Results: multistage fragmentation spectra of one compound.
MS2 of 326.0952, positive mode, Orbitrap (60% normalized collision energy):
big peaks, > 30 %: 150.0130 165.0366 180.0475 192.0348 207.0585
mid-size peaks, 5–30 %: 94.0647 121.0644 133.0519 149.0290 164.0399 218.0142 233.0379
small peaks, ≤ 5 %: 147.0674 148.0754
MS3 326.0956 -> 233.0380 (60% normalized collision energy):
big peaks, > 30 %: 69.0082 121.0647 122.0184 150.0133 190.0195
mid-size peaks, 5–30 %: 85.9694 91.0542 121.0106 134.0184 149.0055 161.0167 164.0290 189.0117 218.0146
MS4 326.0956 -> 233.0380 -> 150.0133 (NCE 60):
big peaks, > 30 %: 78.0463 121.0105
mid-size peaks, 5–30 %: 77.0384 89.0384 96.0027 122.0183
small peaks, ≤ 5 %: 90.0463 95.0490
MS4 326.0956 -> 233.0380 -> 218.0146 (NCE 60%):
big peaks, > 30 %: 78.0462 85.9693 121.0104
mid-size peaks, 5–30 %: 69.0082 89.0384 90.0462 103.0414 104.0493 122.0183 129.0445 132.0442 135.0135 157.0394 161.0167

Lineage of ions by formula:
C17H16N3O2S+ -(C6H7N)-> C11H9N2O2S+ -(CH3)-> C10H6N2O2S+
{"adduct": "[M+H]+", "formula": "C17H15N3O2S", "smiles": "c1cc(-c2csc(NC(=O)Nc3ccccc3)n2)ccc1OC", "name": "1-(4-(4-methoxyphenyl)thiazol-2-yl)-3-phenylurea"}
